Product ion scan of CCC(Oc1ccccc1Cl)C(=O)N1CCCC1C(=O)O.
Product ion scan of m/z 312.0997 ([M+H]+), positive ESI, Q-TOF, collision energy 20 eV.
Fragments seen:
- 70.0666;163
- 114.0557;292
- 116.0713;346
- 138.0921;131
- 156.1026;118
- 169.0418;1000
- 184.0981;128
- 185.1053;131
- 238.1004;124
- 266.0956;355
- 312.1004;491
CCS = 166.3
